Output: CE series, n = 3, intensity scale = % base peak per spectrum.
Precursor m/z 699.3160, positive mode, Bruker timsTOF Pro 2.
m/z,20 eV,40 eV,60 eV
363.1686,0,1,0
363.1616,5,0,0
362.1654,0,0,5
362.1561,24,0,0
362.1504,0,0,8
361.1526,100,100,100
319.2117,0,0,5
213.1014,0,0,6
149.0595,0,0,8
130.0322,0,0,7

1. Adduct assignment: [2M+Na]+
2. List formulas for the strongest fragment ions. 361.1526 C20H22N2NaO3+
3. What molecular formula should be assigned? C20H22N2O3
4. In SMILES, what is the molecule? NC(=O)c1ccc(C(=O)N(CCc2ccccc2)C2CCOC2)cc1
